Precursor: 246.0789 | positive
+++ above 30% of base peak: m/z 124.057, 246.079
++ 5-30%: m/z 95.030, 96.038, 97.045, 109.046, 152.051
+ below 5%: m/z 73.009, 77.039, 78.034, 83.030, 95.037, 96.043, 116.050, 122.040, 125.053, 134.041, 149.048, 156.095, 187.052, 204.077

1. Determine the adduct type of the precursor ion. [M+H]+
2. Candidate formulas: C11H8FN5O (+1.4 ppm), C13H12ClN3 (-1.4 ppm), C7H13F2NO6 (+2.2 ppm), C9H13FN3O2P (-5.4 ppm), C5H10F3N5O3 (-8.0 ppm); 19 CHNOPSFCl formulas within 10 ppm
3. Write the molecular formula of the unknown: C11H8FN5O
4. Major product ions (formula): 152.051 C8H7FNO+, 124.057 C7H7FN+, 109.046 C7H6F+, 97.045 C6H6F+, 96.038 C6H5F+, 95.030 C6H4F+
5. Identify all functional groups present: amide, nitrile, benzene ring, aryl fluoride
6. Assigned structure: N#Cc1nncn1CC(=O)Nc1ccc(F)cc1
7. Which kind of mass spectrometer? Bruker timsTOF Pro 2
8. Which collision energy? 20/40/60 eV combined
9. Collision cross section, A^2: 160.8
